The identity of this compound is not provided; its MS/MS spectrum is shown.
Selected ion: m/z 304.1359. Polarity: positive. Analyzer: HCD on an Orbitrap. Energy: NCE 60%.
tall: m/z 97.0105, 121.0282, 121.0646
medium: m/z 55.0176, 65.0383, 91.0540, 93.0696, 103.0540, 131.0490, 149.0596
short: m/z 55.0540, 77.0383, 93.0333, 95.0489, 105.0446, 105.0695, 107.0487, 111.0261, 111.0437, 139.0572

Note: [M+H]+ assumed; M = 304.1359 - 1.0073 = 303.1286 Da.
Neutral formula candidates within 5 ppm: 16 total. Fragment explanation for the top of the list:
C14H19F2NO4 +1.3 ppm, 82%
C9H17N7O5 -1.6 ppm, 83%
C17H21NO2S -2.2 ppm, 100%
Anyone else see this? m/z 111.0261 fits C6H7S+ from C17H21NO2S but nothing from C9H17N7O5.
Taking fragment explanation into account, C17H21NO2S ranks highest (-2.2 ppm; RDBE 8).
Explaining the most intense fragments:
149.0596 C9H9O2+, loss of C8H13NS
131.0490 C9H7O+, loss of C8H15NOS
121.0646 C8H9O+, loss of C9H13NOS
121.0282 C7H5O2+, loss of C10H17NS
93.0696 C7H9+, loss of C10H13NO2S
Our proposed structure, CCOc1ccccc1C(=O)NCC(C)(C)c1ccsc1, matches the formula C17H21NO2S.
